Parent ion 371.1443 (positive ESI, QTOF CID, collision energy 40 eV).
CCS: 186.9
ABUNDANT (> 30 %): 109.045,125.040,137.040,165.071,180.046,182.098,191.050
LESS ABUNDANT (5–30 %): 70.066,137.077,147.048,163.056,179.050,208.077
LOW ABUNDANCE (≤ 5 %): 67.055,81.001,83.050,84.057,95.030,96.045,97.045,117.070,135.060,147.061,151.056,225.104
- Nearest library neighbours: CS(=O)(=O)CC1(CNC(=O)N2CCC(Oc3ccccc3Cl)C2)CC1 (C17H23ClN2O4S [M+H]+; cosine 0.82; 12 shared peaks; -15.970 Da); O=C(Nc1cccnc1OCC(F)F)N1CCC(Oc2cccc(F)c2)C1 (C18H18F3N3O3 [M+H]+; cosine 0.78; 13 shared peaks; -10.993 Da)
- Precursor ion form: [M+H]+
- Top-ranked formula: C17H23FN2O4S
- Note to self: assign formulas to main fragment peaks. 191.050 C11H8FO2+, 182.098 C10H13FNO+, 180.046 C9H7FNO2+, 165.071 C10H10FO+, 137.040 C8H6FO+, 125.040 C7H6FO+, 109.045 C7H6F+, 70.066 C4H8N+
- Annotated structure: CS(=O)(=O)CC1(CNC(=O)N2CCC(Oc3cccc(F)c3)C2)CC1
